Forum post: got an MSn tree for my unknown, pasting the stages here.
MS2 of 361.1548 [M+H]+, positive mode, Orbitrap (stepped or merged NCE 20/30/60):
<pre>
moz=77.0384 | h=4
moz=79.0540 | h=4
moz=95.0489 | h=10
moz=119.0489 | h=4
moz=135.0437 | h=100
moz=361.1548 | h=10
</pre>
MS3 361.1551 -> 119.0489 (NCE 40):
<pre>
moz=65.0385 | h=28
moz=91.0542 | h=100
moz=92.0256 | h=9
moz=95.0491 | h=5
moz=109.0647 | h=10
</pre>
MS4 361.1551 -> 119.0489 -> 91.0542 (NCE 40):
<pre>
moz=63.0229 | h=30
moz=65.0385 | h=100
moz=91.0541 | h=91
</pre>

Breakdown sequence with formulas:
C22H21N2O3+ -(C14H14N2O2)-> C8H7O+ -(CO)-> C7H7+
Molecular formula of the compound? C22H20N2O3
Q: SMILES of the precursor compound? COc1ccccc1C(=O)Nc1cccc(NC(=O)c2cccc(C)c2)c1
